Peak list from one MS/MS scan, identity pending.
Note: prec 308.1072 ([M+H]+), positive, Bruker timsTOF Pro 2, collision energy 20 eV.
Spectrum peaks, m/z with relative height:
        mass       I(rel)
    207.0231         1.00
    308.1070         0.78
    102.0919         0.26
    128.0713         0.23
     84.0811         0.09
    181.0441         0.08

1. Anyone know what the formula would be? C14H17N3O3S
2. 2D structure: COc1cccc2sc(NC(=O)N3CCC(O)CC3)nc12
3. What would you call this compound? 4-hydroxy-N-(4-methoxy-1,3-benzothiazol-2-yl)piperidine-1-carboxamide
